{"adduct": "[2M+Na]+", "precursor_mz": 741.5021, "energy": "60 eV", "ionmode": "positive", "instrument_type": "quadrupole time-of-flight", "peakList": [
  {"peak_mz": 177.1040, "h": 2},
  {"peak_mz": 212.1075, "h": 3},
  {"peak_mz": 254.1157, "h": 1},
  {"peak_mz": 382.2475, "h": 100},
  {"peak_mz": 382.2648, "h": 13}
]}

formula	C21H33N3O2
groups	amide; alcohol; tertiary amine; benzene ring; piperidine
smiles	C(=O)(CC1(O)CCCN(Cc2ccccc2)C1)N1CCCN(CC)CC1
